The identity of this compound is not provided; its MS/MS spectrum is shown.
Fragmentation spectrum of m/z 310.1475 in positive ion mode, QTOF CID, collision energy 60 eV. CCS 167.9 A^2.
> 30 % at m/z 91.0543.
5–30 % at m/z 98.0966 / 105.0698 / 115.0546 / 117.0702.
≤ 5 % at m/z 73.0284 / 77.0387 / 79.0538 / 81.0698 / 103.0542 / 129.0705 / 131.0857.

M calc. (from [M+H]+): 310.1475 - 1.0073 = 309.1402 Da
For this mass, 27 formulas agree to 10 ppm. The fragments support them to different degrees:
C16H23NO3S +1.2 ppm, 100%
C17H16FN5 +4.0 ppm, 99%
C16H20FNO4 +8.4 ppm, 100%
In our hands C16H23NO3S and C16H20FNO4 covered the product ions equally; we went with C16H23NO3S (+1.2 ppm, RDBE 6).
Main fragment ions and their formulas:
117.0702 C9H9+, loss of C7H15NO3S
115.0546 C9H7+, loss of C7H17NO3S
105.0698 C8H9+, loss of C8H15NO3S
98.0966 C6H12N+, loss of C10H12O3S
91.0543 C7H7+, loss of C9H17NO3S
Annotated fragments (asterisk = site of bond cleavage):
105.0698 *C(*)(C)c1ccccc1
98.0966 *N1CCCC(*)(C)C1
We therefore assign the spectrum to O=S(C)(=O)CCC(=O)N1CCCC(C)(c2ccccc2)C1, a compound of formula C16H23NO3S.
